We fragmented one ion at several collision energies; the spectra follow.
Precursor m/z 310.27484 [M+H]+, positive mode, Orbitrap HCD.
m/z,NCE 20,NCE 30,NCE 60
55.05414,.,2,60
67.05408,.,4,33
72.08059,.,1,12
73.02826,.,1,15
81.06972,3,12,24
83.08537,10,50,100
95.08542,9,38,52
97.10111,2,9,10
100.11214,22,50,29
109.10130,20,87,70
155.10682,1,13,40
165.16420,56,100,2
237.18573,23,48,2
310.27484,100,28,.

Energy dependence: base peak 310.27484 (C19H36NO2+) at low CE -> 83.08537 (C6H11+) at high CE.
Q: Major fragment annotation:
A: 237.18573 C15H25O2+, 165.16420 C12H21+, 155.10682 C9H15O2+, 109.10130 C8H13+, 100.11214 C6H14N+, 95.08542 C7H11+, 83.08537 C6H11+, 81.06972 C6H9+
Q: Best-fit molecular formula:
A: C19H35NO2
Q: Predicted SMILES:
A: CCN(CC)CCOC(=O)C1(C2CCCCC2)CCCCC1
Q: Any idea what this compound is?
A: dicyclomine
